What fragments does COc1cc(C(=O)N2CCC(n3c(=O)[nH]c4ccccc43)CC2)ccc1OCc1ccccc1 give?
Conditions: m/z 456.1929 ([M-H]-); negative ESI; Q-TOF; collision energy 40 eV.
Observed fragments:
122.038:764 133.041:779[C7H5N2O-] 150.032:678 216.066:225 216.115:281[C12H14N3O-] 350.116:999[C19H16N3O4-] 364.132:963[C20H18N3O4-] 365.137:665[C20H19N3O4-]
Ion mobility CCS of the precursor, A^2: 218.5
